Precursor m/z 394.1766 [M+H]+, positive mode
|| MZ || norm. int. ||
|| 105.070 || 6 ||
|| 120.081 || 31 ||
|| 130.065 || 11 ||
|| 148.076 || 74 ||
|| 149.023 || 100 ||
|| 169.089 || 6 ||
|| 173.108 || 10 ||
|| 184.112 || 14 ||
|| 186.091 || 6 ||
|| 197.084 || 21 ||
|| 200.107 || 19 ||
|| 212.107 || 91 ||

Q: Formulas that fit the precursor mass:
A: C22H23N3O4 (+1.2 ppm), C10H26F2N7O5P (-2.0 ppm), C12H30ClFN5O4P (-3.7 ppm), C17H23F4N3O3 (+4.5 ppm); 47 CHNOPSFCl formulas within 5 ppm
Q: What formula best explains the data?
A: C22H23N3O4
Q: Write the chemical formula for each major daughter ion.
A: 212.107 C14H14NO+, 197.084 C13H11NO+, 149.023 C8H5O3+, 148.076 C9H10NO+, 120.081 C8H10N+
Q: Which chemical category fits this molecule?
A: N-acylpiperidines
Q: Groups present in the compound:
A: amide; lactam; aniline nitrogen; benzene ring; piperidine
Q: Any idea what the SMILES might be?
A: Cc1ccc2c(c1)C(=O)NC1(CCN(C(=O)c3ccc4c(c3)OCO4)CC1)N2C
Q: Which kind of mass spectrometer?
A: Orbitrap ID-X
Q: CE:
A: NCE 60%
